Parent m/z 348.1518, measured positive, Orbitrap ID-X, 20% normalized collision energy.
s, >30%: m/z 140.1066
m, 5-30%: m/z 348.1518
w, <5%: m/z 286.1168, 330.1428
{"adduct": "[M+H]+", "candidate_formulas": "C10H21ClF3N7O (-0.9 ppm), C13H25N5O2S2 (-1.3 ppm), C21H18FN3O (+3.3 ppm), C15H20F3N3O3 (-3.3 ppm); 32 CHNOPSFCl formulas within 5 ppm", "formula": "C15H20F3N3O3", "fragments": "140.1066 C8H14NO+", "smiles": "Cn1nc(C(F)(F)F)cc1CC(=O)N1CCCC(CCC(=O)O)C1"}
